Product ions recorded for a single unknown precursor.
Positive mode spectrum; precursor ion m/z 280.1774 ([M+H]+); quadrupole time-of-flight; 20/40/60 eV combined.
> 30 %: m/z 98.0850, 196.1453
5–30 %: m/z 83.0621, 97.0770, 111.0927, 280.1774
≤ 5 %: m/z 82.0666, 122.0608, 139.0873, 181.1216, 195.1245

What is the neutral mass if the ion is [M+H]+? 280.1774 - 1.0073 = 279.1701 Da.
Within 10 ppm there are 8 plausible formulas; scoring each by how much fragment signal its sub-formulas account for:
C10H22FN5O3 -1.9 ppm, 99%
C13H21N5O2 +2.1 ppm, 100%
C11H26N3O3P -3.8 ppm, 97%
C8H22ClN9 +5.2 ppm, 43%
C10H25N5O2S -9.9 ppm, 40%
Top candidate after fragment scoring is C13H21N5O2 at +2.1 ppm with RDBE 6.
Main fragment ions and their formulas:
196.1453 C10H18N3O+, loss of C3H4N2O
111.0927 C6H11N2+, loss of C7H11N3O2
98.0850 C5H10N2+, loss of C8H12N3O2
97.0770 C5H9N2+, loss of C8H13N3O2
83.0621 C4H7N2+, loss of C9H15N3O2
82.0666 C5H8N+, loss of C8H14N4O2
Confirmed: C=CCNC(=O)CN1CCN(Cc2nnc(C)o2)CC1 (C13H21N5O2).
